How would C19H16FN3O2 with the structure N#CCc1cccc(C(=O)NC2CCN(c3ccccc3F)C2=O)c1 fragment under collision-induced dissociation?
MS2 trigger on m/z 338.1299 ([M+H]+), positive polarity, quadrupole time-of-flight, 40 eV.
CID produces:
178.067 27 C10H9FNO+
150.072 11 C9H9FN+
144.045 100 C9H6NO+
124.056 10 C7H7FN+
122.041 12 C7H5FN+
116.050 53 C8H6N+
89.039 8 C7H5+
